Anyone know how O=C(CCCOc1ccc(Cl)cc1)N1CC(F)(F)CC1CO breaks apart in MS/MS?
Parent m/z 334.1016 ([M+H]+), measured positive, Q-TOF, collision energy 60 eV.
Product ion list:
73.0451 [19] <C4H6F+>
80.0499 [42] <C5H6N+>
81.0340 [51] <C5H5O+>
100.0196 [63] <C4H3FNO+>
100.0558 [49] <C5H7FN+>
111.0007 [23]
113.0155 [18] <C6H6Cl+>
120.0623 [100] <C5H8F2N+>
130.0672 [16] <C6H9FNO+>
138.0725 [34] <C5H10F2NO+>
141.0105 [45] <C7H6ClO+>
206.0990 [31] <C9H14F2NO2+>
Collision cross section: 176.1
